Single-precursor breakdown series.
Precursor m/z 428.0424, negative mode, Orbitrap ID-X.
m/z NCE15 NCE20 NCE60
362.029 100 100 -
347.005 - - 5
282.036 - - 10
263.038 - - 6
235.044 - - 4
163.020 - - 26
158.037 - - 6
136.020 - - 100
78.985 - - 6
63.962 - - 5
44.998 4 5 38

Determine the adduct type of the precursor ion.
[M+HCOO]-
Product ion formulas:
282.036 C16H6F2NO2-, 163.020 C9H4FO2-, 136.020 C7H3FNO-
Give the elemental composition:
C17H12F3NO4S
Identify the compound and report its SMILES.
CS(=O)(=O)c1ccc(Oc2cc(F)cc(C#N)c2)c2c1C(O)C(F)(F)C2
